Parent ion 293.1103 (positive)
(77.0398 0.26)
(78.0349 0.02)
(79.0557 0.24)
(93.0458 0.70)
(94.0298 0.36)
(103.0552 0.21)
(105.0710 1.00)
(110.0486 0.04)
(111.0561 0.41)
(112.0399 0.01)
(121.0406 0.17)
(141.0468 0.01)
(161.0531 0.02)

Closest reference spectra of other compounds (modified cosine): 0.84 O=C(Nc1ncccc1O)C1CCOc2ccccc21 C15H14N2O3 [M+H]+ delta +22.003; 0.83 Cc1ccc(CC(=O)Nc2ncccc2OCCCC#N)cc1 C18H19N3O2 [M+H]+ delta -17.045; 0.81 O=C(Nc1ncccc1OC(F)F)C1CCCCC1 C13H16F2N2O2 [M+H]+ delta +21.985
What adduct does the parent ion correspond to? [M+H]+
Candidate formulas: C15H14F2N2O2 (+2.4 ppm), C14H19ClF2O2 (-3.9 ppm), C7H18F2N4O4S (+4.6 ppm); 37 CHNOPSFCl formulas within 10 ppm
What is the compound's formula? C15H14F2N2O2
Assigned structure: c1cc(CC(=O)Nc2ncccc2OC(F)F)ccc1C
Instrument: Bruker timsTOF Pro 2
Which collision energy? 60 eV
Collision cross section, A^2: 159.9
